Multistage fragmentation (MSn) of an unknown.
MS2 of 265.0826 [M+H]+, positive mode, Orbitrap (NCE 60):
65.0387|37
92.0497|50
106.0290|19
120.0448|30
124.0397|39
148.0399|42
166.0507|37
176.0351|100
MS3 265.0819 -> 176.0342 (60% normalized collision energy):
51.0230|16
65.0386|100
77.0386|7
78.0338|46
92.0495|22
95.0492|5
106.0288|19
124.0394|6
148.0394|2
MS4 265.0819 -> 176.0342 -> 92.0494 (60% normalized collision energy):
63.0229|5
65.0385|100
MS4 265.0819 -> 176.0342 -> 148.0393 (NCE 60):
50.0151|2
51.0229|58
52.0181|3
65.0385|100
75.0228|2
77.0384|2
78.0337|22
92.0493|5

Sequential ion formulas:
C12H13N2O5+ -(C3H7NO2)-> C9H6NO3+ -(C3O3)-> C6H6N+
C12H13N2O5+ -(C3H7NO2)-> C9H6NO3+ -(CO)-> C8H6NO2+
{"formula": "C12H12N2O5", "smiles": "O=C(O)CCNC(=O)c1ccc2c(c1)OCC(=O)N2"}
